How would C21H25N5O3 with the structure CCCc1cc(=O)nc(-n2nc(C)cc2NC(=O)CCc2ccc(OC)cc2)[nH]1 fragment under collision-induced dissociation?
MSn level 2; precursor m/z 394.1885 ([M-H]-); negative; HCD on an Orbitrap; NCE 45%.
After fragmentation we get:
strong (>30%): 191.0939 [C9H11N4O-] 232.1206 [C11H14N5O-]
medium (5-30%): 152.0828 [C7H10N3O-] 153.0669 198.0198
weak (<5%): 205.1099 [C10H13N4O-] 231.1124
